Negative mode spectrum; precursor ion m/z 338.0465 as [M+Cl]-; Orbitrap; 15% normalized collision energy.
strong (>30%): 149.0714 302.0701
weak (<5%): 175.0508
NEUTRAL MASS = 303.0775
CANDIDATE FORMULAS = C14H14N3O3P (-0.6 ppm), C15H14ClN3O2 (-1.2 ppm), C12H15ClFN3O3 (-4.9 ppm); 22 CHNOPSFCl formulas within 5 ppm
FORMULA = C15H14ClN3O2
FRAGMENTS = 302.0701 C15H13ClN3O2-, 175.0508 C9H7N2O2-, 149.0714 C8H9N2O-
RDBE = 10
SMILES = Cc1ccccc1C(=O)NNC(=O)Nc1ccc(Cl)cc1
